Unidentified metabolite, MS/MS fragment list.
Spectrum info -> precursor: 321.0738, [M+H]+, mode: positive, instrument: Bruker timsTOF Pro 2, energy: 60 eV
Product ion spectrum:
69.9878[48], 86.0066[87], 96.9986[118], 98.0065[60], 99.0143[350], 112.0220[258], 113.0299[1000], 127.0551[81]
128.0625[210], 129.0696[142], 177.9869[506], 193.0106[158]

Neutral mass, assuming [M+H]+: 321.0738 - 1.0073 = 320.0665 Da.
formula_candidates=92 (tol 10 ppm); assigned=C15H16N2O2S2; error=+3.8 ppm; rdbe=9
Observed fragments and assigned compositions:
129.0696 C10H9+, loss of C5H8N2O2S2
128.0625 C10H8+, loss of C5H9N2O2S2
113.0299 C5H7NS+, loss of C10H10NO2S
112.0220 C5H6NS+, loss of C10H11NO2S
99.0143 C4H5NS+, loss of C11H12NO2S
Taken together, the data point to CCc1ncc(S(=O)(=O)N2C3CCC2c2ccccc23)s1 (C15H16N2O2S2).
